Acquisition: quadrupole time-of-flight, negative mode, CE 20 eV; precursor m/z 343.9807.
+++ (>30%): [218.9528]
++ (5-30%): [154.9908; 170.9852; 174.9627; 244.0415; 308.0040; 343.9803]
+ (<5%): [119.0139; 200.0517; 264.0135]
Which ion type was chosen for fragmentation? [M-H]-
What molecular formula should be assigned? C13H9ClFNO5S
Degree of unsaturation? 9
Write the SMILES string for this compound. O=C(O)c1ccc(S(=O)(=O)Nc2c(O)cccc2F)c(Cl)c1
